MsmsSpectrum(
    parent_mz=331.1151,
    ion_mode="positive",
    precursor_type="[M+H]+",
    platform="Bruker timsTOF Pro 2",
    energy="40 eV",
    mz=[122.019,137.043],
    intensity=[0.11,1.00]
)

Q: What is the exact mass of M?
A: 330.1072
Q: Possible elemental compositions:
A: C14H22N2O3S2 (+1.9 ppm), C19H16F2O3 (+3.2 ppm), C17H16ClFN4 (+9.3 ppm); 69 CHNOPSFCl formulas within 10 ppm
Q: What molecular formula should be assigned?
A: C14H22N2O3S2
Q: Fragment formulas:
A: 137.043 C8H9S+, 122.019 C7H6S+
Q: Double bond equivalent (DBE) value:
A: 5
Q: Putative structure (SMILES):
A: S(C)c1ccc(CNCCS(=O)(=O)N2CCOCC2)cc1
